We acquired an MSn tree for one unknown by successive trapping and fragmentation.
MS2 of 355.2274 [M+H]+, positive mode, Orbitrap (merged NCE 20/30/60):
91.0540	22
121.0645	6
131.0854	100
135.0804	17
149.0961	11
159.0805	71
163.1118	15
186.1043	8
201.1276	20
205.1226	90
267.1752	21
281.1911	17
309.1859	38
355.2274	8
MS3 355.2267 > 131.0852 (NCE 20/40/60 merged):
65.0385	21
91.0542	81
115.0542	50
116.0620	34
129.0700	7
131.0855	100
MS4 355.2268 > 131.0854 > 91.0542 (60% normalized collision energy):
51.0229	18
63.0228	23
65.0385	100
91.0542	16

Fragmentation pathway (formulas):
C23H31O3+ -(C13H20O3)-> C10H11+ -(C3H4)-> C7H7+
1. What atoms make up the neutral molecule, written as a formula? C23H30O3
2. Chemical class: Prenol lipids / Retinoids
3. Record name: etretinate
4. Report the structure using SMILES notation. CCOC(=O)C=C(C)C=CC=C(C)C=Cc1c(C)cc(OC)c(C)c1C
